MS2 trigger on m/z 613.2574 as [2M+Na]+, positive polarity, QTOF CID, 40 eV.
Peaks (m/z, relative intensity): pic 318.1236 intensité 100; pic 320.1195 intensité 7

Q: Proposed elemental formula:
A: C16H22ClNO2
